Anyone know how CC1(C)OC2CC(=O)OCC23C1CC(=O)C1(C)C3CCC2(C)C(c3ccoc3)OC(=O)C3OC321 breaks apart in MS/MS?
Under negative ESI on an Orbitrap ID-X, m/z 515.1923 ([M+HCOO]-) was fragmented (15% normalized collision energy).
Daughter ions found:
{"peak_mz": [44.9977,411.1430,469.1853,471.1989,515.1901], "y": [19,3,100,4,19]}
